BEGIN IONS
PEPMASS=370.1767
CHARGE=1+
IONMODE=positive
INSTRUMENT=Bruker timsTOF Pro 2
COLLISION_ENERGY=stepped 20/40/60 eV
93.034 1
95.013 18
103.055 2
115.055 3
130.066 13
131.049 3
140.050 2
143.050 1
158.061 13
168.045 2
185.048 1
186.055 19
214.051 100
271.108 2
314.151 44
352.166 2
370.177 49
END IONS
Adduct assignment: [M+H]+
MONOISOTOPIC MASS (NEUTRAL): 369.1689
Write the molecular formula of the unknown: C20H23N3O4
Annotated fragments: 314.151 C17H20N3O3+; 214.051 C12H8NO3+; 186.055 C11H8NO2+; 158.061 C10H8NO+; 95.013 C5H3O2+
Identify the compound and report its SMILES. CCC(=O)N1CCCN(C(=O)c2cccc(NC(=O)c3ccco3)c2)CC1
